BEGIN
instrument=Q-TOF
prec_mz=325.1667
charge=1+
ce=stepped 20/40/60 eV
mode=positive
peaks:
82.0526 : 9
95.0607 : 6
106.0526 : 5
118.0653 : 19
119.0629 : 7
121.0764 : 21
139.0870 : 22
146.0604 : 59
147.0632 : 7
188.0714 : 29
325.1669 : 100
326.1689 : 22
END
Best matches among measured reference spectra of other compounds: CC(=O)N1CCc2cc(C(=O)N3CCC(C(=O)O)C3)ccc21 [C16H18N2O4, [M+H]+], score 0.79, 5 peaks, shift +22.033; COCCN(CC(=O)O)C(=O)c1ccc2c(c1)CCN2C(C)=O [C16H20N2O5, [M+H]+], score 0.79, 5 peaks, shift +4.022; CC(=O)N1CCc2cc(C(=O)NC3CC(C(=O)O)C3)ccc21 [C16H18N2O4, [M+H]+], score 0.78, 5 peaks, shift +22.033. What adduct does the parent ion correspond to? [M+H]+. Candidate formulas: C18H20N4O2 (+2.5 ppm), C10H25ClN8S (-5.3 ppm), C15H24N4O2S (-7.9 ppm); 34 CHNOPSFCl formulas within 10 ppm. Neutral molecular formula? C18H20N4O2. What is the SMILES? O=C(NC1CCc2nccn2C1)C1CC(=O)N(c2ccccc2)C1.
